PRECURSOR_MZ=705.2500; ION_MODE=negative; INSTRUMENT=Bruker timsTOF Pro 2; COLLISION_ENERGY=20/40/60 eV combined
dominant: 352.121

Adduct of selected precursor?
[2M-H]-
Molecular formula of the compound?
C18H16FN5O2
